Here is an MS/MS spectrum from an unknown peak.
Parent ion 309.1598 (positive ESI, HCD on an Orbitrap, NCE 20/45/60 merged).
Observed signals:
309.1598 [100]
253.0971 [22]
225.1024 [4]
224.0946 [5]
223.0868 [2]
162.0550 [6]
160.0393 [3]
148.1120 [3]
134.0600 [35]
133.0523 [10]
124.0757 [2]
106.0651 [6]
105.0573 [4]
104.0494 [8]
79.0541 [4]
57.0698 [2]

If [M+H]+ is correct, the neutral compound is 309.1598 - 1.0073 = 308.1525 Da.
13 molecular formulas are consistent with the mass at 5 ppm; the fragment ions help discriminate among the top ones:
C19H20N2O2 +0.1 ppm, 100%
C10H22FN6O2P -0.2 ppm, 51%
C16H21FN2O3 -3.6 ppm, 72%
In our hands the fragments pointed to C19H20N2O2: +0.1 ppm, RDBE 11.
Observed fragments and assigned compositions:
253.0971 C15H13N2O2+, loss of butene (C4H8)
224.0946 C14H12N2O+, loss of C5H9O
162.0550 C9H8NO2+, loss of C10H13N
134.0600 C8H8NO+, loss of C11H13NO
133.0523 C8H7NO+, loss of C11H14NO
106.0651 C7H8N+, loss of C12H13NO2
104.0494 C7H6N+, loss of C12H15NO2
Which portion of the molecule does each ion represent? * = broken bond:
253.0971 *N(C(=O)c1cc2nc(C)ccc2o1)c1ccccc1
162.0550 *C(=O)c1cc2nc(C)ccc2o1
134.0600 *c1cc2nc(C)ccc2o1
133.0523 *c1cc2nc(C)ccc2o1
Matched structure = N-butyl-5-methyl-N-phenylfuro[3,2-b]pyridine-2-carboxamide, C19H20N2O2, CCCCN(C(=O)c1cc2nc(C)ccc2o1)c1ccccc1
